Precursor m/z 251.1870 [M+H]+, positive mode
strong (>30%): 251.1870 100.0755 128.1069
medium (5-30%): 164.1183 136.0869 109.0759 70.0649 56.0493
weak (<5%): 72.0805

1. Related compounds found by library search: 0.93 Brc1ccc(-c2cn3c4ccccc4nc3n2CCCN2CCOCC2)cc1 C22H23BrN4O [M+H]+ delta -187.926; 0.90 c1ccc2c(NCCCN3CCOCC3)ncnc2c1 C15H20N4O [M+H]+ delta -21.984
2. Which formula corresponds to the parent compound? C13H22N4O
3. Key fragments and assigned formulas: 164.1183 C9H14N3+; 128.1069 C7H14NO+; 100.0755 C5H10NO+
4. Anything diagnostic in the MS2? 100.0755 = methylene-morpholinium
5. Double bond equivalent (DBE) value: 5
6. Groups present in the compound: tertiary amine; morpholine; pyrimidine
7. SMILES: Cc1cc(NCCCN2CCOCC2)nc(C)n1
8. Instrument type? Orbitrap ID-X
9. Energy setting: NCE 20/45/60 merged
